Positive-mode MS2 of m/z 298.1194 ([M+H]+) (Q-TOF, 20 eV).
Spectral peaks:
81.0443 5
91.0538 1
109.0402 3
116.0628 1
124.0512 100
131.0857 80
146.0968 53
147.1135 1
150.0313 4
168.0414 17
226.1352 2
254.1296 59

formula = C16H15N3O3
fragments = 254.1296 C15H16N3O+, 168.0414 C6H6N3O3+, 150.0313 C6H4N3O2+, 146.0968 C10H12N+, 131.0857 C10H11+, 124.0512 C5H6N3O+, 109.0402 C5H5N2O+, 81.0443 C4H5N2+
smiles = O=C(O)c1nccnc1C(=O)NC1CCCc2ccccc21
name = 3-[(1,2,3,4-tetrahydronaphthalen-1-yl)carbamoyl]pyrazine-2-carboxylic acid
